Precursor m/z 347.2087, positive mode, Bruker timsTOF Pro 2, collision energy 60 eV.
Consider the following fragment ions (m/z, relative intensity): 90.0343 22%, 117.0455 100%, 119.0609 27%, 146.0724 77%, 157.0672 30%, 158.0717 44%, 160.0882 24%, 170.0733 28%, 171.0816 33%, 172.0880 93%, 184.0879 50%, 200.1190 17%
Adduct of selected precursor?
[M+H]+
Which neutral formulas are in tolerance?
C18H26N4O3 (+2.7 ppm), C13H26F4N4O2 (+6.5 ppm), C11H23FN10O2 (+7.1 ppm); 27 CHNOPSFCl formulas within 10 ppm
What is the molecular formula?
C18H26N4O3
Top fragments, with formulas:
184.0879 C11H10N3+; 172.0880 C10H10N3+; 170.0733 C10H8N3+; 160.0882 C9H10N3+; 158.0717 C9H8N3+; 146.0724 C8H8N3+; 119.0609 C7H7N2+; 117.0455 C7H5N2+
Which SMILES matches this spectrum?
c1cnc(N2CC(COCC(=O)N(C)C)OC(C)(C)C2)c(C#N)c1C
Common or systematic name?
2-{[4-(3-cyano-4-methylpyridin-2-yl)-6,6-dimethylmorpholin-2-yl]methoxy}-N,N-dimethylacetamide
